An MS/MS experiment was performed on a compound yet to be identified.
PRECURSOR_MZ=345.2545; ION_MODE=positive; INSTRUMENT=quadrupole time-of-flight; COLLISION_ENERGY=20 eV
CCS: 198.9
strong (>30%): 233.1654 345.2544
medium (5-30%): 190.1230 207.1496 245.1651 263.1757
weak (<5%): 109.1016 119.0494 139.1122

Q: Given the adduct [M+H]+, what is the neutral mass? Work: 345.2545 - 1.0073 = 344.2472 Da.
Candidates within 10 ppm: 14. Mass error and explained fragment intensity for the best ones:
C21H32N2O2 +2.5 ppm, 100%
C11H30F2N8O2 +3.6 ppm, 19%
C16H33ClN6 +4.9 ppm, 74%
C14H29FN8O +6.9 ppm, 24%
C21H32N2O2 (+2.5 ppm, RDBE 7) gives the best fit to the product ions.
Diagnostic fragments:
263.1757 C15H23N2O2+, loss of C6H10
245.1651 C15H21N2O+, loss of C6H12O
233.1654 C14H21N2O+, loss of C7H12O
207.1496 C12H19N2O+, loss of C9H14O
190.1230 C12H16NO+, loss of C9H17NO
139.1122 C9H15O+, loss of C12H18N2O
109.1016 C8H13+, loss of C13H20N2O2
Annotation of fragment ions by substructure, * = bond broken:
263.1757 *OCCC(*)NCc1cccc(C(=O)NC(C)CC)c1
207.1496 *NCc1cccc(C(=O)NC(C)CC)c1
190.1230 *Cc1cccc(C(=O)NC(C)CC)c1
139.1122 *C1CCOC2(CCCC2)C1
So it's CCC(C)NC(=O)c1cccc(CNC2CCOC3(CCCC3)C2)c1, which fits C21H32N2O2.
